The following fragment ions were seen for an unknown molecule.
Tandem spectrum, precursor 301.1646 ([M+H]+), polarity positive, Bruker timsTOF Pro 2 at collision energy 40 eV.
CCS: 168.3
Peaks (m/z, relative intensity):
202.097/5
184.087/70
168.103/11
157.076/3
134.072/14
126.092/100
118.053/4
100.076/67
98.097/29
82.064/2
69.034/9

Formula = C16H20N4O2
Smiles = CC(CC(=O)Nc1cccc2[nH]cnc12)N1CCCCC1=O
Name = N-(1H-1,3-benzodiazol-4-yl)-3-(2-oxopiperidin-1-yl)butanamide
